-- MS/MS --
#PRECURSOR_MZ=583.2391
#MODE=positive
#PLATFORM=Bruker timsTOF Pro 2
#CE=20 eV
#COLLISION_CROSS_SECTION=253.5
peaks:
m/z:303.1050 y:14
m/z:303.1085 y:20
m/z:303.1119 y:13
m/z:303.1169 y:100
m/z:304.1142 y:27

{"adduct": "[2M+Na]+", "formula": "C14H20N2O2S", "precursor_ion": "C28H40N4NaO4S2+", "rdbe": "6"}
